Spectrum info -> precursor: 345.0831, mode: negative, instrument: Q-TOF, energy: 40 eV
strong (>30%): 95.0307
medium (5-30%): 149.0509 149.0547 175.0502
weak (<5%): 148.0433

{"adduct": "[M-H]-", "formula": "C16H15FN4O2S", "name": "1-(4-fluorophenyl)-4-hydroxy-N-[2-(2-methyl-1,3-thiazol-4-yl)ethyl]-1H-pyrazole-3-carboxamide", "smiles": "c1(CCNC(=O)c2nn(-c3ccc(F)cc3)cc2O)csc(C)n1"}
